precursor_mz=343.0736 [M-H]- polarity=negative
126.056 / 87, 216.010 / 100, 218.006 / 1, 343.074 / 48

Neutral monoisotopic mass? 344.0806. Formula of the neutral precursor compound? C15H15F3N2O2S. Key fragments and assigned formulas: 216.010 C9H5F3NS-; 126.056 C6H8NO2-. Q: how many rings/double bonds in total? 8. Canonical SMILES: Cc1c(C(=O)NCC2(O)CCC2)sc2nc(C(F)(F)F)ccc12. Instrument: Bruker timsTOF Pro 2. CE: 20 eV. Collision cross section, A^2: 176.6.
